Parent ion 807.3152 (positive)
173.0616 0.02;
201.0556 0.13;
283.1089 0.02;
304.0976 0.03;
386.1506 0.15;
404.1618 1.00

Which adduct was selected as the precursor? [2M+H]+
What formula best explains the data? C23H21N3O4
What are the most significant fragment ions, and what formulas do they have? 404.1618 C23H22N3O4+; 386.1506 C23H20N3O3+; 201.0556 C12H9O3+
Annotation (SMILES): Cc1ccc2c(=O)cc(C(=O)Nc3c(C)n(C)n(-c4ccccc4)c3=O)oc2c1C
MS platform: Bruker timsTOF Pro 2
Which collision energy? 20/40/60 eV combined
Collision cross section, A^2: 276.8
